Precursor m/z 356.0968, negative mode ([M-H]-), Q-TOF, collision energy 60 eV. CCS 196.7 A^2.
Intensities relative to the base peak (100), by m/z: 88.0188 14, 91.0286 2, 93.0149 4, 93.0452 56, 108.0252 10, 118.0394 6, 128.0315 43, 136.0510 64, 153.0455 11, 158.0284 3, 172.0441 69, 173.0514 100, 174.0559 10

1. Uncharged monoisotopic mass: 357.1037
2. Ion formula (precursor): C17H12F2N5O2-
3. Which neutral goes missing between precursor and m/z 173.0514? C7H6FN3O2
4. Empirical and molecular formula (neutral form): C17H13F2N5O2
5. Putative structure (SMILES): Cc1c(C(=O)Nc2ccc(C(N)=O)nc2)cnn1-c1ccc(F)cc1F
